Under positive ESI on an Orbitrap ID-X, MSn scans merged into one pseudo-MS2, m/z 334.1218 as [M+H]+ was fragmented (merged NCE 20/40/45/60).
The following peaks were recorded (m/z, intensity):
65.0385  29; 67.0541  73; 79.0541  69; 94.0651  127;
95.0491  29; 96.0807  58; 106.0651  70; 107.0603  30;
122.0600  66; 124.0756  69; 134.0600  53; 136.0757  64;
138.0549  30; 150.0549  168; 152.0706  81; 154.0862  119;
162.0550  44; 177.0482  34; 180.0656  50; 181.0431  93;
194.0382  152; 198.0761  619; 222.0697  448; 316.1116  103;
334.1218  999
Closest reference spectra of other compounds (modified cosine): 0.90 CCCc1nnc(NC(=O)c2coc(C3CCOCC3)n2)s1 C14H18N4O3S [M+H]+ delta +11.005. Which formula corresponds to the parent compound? C16H19N3O3S. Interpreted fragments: 222.0697 C10H12N3OS+; 194.0382 C8H8N3OS+; 154.0862 C8H12NO2+; 150.0549 C8H8NO2+; 94.0651 C6H8N+. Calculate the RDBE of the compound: 9. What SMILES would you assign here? O=C(Nc1nc2c(s1)CCCC2)c1coc(C2CCOCC2)n1.
